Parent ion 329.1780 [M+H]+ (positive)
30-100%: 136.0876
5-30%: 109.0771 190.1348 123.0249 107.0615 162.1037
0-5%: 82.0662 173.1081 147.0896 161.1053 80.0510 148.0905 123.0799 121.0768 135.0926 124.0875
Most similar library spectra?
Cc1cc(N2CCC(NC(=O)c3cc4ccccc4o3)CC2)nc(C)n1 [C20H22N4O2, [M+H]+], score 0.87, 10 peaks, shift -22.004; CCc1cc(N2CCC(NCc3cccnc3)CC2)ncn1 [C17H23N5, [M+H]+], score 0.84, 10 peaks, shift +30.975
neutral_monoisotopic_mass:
328.1699
Which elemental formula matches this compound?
C18H21FN4O
Proper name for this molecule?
N-[1-(3,6-dimethylpyrazin-2-yl)piperidin-4-yl]-2-fluorobenzamide
Propose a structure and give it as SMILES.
Cc1cnc(C)c(N2CCC(NC(=O)c3ccccc3F)CC2)n1
Instrument:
Bruker timsTOF Pro 2
Which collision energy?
40 eV
Collision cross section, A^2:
183.2
